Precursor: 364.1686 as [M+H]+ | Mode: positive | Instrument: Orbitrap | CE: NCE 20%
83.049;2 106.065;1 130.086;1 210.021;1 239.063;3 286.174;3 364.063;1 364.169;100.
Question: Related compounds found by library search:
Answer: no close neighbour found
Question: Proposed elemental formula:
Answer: C18H25N3O3S
Question: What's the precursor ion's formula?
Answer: C18H26N3O3S+
Question: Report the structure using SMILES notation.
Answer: CN1CCCC2(CCN(S(=O)(=O)c3ccc4c(c3)CCC(=O)N4)C2)C1
